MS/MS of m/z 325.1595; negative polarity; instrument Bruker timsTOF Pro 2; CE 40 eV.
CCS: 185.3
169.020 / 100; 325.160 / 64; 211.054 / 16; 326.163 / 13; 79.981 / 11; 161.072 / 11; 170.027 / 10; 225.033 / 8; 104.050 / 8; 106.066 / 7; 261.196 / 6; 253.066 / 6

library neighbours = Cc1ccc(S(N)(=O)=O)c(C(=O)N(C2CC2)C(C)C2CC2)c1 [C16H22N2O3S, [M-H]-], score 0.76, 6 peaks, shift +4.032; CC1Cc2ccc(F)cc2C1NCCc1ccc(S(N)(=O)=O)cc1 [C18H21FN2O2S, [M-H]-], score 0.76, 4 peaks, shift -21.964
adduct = [M-H]-
formula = C16H26N2O3S
name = N-ethyl-N-(2-ethylbutyl)-2-(4-sulfamoylphenyl)acetamide
smiles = CCC(CC)CN(CC)C(=O)Cc1ccc(S(N)(=O)=O)cc1
